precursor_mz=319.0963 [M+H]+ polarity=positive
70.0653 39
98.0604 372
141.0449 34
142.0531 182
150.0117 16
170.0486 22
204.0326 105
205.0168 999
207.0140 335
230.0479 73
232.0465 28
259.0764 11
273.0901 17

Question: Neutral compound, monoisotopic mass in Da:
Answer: 318.0884
Question: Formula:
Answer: C15H15ClN4O2
Question: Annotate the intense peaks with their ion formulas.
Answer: 230.0479 C12H9ClN3+, 205.0168 C10H6ClN2O+, 204.0326 C10H7ClN3+, 142.0531 C9H6N2+, 141.0449 C9H5N2+, 98.0604 C5H8NO+, 70.0653 C4H8N+
Question: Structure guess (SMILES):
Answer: CN1CCC(NC(=O)c2ccn(-c3ccccc3Cl)n2)C1=O
Question: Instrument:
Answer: Bruker timsTOF Pro 2
Question: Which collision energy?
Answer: 40 eV
Question: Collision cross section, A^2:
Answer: 174.3
